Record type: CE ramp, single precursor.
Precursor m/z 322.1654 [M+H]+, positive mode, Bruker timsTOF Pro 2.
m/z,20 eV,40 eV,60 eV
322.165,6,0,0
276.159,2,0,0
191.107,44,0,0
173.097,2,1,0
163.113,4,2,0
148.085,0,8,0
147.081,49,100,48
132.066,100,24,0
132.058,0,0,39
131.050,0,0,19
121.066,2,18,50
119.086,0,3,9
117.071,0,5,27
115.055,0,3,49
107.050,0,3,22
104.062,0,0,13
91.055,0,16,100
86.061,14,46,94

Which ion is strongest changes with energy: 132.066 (C5H10NO3+) at the low end, 91.055 (C7H7+) at the high end.
Fragments: 191.107 C12H15O2+, 147.081 C10H11O+, 132.066 C5H10NO3+, 132.058 C9H8O+, 131.050 C9H7O+, 121.066 C8H9O+, 117.071 C9H9+, 115.055 C9H7+
Formula: C17H23NO5
Smiles: c1(CCCCC(=O)N2CCOCC2C(=O)O)ccc(OC)cc1
